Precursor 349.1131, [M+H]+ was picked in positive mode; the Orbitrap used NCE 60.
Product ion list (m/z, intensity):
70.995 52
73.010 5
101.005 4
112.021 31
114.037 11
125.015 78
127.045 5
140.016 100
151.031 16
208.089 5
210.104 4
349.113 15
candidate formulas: C16H23ClFO3P (+0.2 ppm), C14H20O10 (+0.5 ppm), C18H21ClN2OS (-1.4 ppm), C11H12F4N8O (-3.4 ppm), C10H20Cl2F2N6O (+4.2 ppm); 46 CHNOPSFCl formulas within 5 ppm
formula: C18H21ClN2OS
fragments: 151.031 C9H8Cl+, 140.016 C6H6NOS+, 125.015 C7H6Cl+, 114.037 C5H8NS+, 112.021 C5H6NS+
groups: amide, benzene ring, thiazole, aryl chloride
smiles: C1C(c2ccc(Cl)cc2)CCCCN1C(=O)c1sc(C)nc1C
